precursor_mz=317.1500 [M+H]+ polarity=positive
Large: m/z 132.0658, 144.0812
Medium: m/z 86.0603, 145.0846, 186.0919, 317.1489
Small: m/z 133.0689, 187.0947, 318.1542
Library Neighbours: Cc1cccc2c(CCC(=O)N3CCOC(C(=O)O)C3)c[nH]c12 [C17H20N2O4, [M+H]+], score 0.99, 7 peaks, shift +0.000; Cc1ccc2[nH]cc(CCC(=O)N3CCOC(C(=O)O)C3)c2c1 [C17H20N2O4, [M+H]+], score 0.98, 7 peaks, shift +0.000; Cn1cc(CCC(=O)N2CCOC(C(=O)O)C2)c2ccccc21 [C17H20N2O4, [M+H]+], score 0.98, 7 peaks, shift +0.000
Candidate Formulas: C17H20N2O4 (+1.3 ppm), C12H23F3N2O2S (-1.6 ppm), C14H27ClF2OS (-3.8 ppm); 46 CHNOPSFCl formulas within 10 ppm
Formula: C17H20N2O4
Precursor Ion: C17H21N2O4+
Fragments: 186.0919 C12H12NO+; 144.0812 C10H10N+; 132.0658 C5H10NO3+; 86.0603 C4H8NO+
Smiles: c1[nH]c2c(C)cccc2c1CCC(=O)N1CCOCC1C(=O)O
Instrument: Bruker timsTOF Pro 2
Collision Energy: 20 eV
Ccs: 169.0
